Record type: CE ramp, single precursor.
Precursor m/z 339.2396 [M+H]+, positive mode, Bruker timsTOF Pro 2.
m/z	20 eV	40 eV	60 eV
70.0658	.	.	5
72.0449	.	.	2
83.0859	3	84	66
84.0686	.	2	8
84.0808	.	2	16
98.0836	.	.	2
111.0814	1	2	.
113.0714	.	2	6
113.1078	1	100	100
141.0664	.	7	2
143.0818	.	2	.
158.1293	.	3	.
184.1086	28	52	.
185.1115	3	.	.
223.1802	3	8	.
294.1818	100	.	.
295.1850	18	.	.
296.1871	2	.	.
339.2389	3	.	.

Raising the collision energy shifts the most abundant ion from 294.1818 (C15H24N3O3+) to 113.1078 (C6H13N2+).
{"fragments": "294.1818 C15H24N3O3+; 184.1086 C8H14N3O2+; 113.1078 C6H13N2+; 84.0808 C5H10N+; 83.0859 C6H11+", "formula": "C17H30N4O3", "smiles": "CC(C(=O)NC(=O)NCC)N1CCN(C(=O)C2CCCCC2)CC1", "name": "1-[2-(4-cyclohexanecarbonylpiperazin-1-yl)propanoyl]-3-ethylurea"}
